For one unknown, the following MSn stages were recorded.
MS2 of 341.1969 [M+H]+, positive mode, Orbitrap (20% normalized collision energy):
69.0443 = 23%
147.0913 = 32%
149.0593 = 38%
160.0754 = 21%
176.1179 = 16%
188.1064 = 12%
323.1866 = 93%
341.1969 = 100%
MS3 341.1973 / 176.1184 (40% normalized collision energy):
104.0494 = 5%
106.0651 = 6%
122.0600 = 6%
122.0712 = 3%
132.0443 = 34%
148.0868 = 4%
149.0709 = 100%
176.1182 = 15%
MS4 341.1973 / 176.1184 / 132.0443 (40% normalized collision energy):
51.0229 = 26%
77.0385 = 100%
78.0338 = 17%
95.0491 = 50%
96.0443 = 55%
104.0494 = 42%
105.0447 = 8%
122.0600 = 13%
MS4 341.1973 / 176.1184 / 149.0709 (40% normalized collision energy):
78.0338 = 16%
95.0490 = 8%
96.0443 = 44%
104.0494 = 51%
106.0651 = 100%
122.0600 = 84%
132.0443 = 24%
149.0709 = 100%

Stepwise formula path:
C19H25N4O2+, minus C9H11NO2 gives C10H14N3+
- What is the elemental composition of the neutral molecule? C19H24N4O2
- SMILES: O=C(NC1CC(Cn2cccn2)CC1O)c1ccc(C2CCC2)nc1
